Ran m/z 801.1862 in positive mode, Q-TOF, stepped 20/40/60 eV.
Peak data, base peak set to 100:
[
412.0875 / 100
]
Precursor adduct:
[2M+Na]+
Deduce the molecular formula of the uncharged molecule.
C17H19N5O2S2
